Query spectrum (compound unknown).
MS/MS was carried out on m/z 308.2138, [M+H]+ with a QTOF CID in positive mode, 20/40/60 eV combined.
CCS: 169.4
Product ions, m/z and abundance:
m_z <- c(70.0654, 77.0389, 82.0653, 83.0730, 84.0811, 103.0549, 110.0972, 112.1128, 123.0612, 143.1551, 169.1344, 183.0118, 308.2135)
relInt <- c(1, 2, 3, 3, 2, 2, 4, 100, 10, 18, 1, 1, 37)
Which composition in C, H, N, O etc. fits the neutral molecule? C17H26FN3O. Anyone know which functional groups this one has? tertiary amine; urea; benzene ring; piperidine; aryl fluoride. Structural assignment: Cc1ccc(CNC(=O)N(C)CC2CCN(C)CC2)cc1F.
